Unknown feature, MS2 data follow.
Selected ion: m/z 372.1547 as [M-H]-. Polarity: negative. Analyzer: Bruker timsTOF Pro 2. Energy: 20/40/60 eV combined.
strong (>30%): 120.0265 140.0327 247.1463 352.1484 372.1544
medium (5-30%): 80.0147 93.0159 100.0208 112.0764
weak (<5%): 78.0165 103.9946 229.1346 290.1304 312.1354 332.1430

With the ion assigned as [M-H]-, the free molecule has mass 372.1547 + 1.0073 = 373.1620.
Within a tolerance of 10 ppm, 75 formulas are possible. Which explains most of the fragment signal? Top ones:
C10H22F3N9OS -0.1 ppm, 100%
C18H26F2NO3P +0.4 ppm, 100%
C17H22F3N3O3 +1.7 ppm, 99%
C15H27F3NO4P -2.7 ppm, 100%
Coverage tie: C17H22F3N3O3 and C10H22F3N9OS. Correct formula C17H22F3N3O3, mass error +1.7 ppm, RDBE 7.
Assigned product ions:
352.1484 C17H20F2N3O3-, loss of hydrogen fluoride (FH)
140.0327 C4H5F3NO-, loss of C13H16N2O2
120.0265 C4H4F2NO-, loss of C13H17FN2O2
100.0208 C4H3FNO-, loss of C13H18F2N2O2
80.0147 C4H2NO-, loss of C13H19F3N2O2
Structure: COc1ccccc1N1CCC(NC(=O)CC(=O)NCC(F)(F)F)CC1 (C17H22F3N3O3).
